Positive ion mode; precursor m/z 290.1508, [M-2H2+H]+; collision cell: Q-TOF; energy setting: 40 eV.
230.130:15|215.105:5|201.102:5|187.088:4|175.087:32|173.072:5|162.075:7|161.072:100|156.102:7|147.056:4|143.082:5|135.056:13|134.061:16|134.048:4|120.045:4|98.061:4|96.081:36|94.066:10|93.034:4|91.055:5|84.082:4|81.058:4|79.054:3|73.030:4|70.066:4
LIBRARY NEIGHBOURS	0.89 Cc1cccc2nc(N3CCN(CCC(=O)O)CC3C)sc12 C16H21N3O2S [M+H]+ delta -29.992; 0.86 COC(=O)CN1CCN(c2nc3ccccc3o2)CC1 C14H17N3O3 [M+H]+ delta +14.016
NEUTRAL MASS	293.1739
FORMULA	C15H23N3O3
FRAGMENTS	230.130 C13H16N3O+, 175.087 C10H11N2O+, 161.072 C9H9N2O+, 134.061 C8H8NO+, 96.081 C6H10N+
SMILES	Cc1nc(C)c(CNC(=O)C(C(C)C)N2CCCC2=O)o1
NAME	N-[(2,4-dimethyl-1,3-oxazol-5-yl)methyl]-3-methyl-2-(2-oxopyrrolidin-1-yl)butanamide
